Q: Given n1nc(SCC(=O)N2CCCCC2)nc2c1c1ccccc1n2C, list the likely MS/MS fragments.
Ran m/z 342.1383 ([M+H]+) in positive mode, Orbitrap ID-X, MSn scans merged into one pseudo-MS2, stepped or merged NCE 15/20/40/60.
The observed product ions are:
71.990 ... 3 | 116.049 ... 4 | 130.040 ... 4 | 143.060 ... 28 | 155.048 ... 7 | 174.025 ... 3 | 186.012 ... 11 | 200.028 ... 4 | 201.036 ... 25 | 201.048 ... 12 | 229.055 ... 68 | 257.049 ... 100
